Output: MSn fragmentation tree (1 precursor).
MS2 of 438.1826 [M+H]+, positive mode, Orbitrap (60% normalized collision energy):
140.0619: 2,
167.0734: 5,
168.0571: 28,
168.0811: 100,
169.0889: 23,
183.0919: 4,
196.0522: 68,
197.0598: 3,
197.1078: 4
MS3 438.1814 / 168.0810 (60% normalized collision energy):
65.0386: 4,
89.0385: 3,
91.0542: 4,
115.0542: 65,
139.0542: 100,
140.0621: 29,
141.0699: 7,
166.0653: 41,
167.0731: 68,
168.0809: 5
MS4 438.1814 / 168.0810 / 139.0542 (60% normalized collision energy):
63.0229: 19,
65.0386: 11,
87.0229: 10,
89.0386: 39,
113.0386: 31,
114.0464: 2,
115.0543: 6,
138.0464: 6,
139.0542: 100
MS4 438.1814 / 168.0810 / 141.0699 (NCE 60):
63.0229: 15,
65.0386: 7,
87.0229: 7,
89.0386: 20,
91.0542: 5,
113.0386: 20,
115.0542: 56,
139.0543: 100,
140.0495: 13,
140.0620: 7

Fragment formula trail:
C27H24N3O3+, minus C15H14N2O3 gives C12H10N+, minus CH3N gives C11H7+
C27H24N3O3+, minus C15H14N2O3 gives C12H10N+, minus CHN gives C11H9+
1. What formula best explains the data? C27H23N3O3
2. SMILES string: c1cnccc1-c1cccc(CN(C)C(=O)Oc2ccc(-c3ccc(C(N)=O)cc3)cc2)c1
